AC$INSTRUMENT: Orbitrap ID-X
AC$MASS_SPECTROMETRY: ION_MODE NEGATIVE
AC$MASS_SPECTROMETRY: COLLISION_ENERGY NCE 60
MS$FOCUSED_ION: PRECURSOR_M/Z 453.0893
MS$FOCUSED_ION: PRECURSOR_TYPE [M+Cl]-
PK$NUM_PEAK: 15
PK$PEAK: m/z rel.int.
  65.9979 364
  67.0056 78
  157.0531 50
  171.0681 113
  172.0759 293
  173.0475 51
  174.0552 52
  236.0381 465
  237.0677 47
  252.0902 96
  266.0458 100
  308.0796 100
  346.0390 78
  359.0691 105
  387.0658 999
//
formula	C20H22N2O6S
precursor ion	C20H22ClN2O6S-
fragments	387.0658 C18H15N2O6S-, 236.0381 C11H10NO3S-, 172.0759 C11H10NO-
smiles	COc1cc(NS(=O)(=O)c2ccc(-c3c(C)noc3C)cc2)cc(OC)c1OC
name	4-(3,5-DIMETHYL-1,2-OXAZOL-4-YL)-N-(3,4,5-TRIMETHOXYPHENYL)BENZENE-1-SULFONAMIDE
